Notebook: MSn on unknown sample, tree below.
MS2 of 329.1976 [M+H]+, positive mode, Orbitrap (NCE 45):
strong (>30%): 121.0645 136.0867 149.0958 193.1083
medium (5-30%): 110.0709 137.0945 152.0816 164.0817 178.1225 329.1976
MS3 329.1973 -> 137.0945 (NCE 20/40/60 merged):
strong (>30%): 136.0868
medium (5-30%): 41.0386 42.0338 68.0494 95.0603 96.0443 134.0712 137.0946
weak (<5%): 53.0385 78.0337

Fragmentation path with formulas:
C18H25N4O2+ -(C11H14NO2)-> C7H11N3+
Which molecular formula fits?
C18H24N4O2
Resolved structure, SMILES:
CCOc1ccccc1CCNC(=O)C1CCc2nc(C)nn2C1
